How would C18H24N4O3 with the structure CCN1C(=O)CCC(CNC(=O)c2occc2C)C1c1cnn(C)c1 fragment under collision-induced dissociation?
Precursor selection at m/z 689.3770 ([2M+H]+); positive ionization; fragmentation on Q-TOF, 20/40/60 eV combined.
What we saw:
peak 133.0762 219 (C8H9N2+)
peak 147.0915 21 (C9H11N2+)
peak 149.1076 46 (C9H13N2+)
peak 163.0871 33 (C9H11N2O+)
peak 175.0868 87 (C10H11N2O+)
peak 177.1023 25 (C10H13N2O+)
peak 208.1446 343 (C11H18N3O+)
peak 220.1448 999 (C12H18N3O+)
peak 345.1928 597 (C18H25N4O3+)
Ion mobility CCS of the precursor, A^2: 271.0
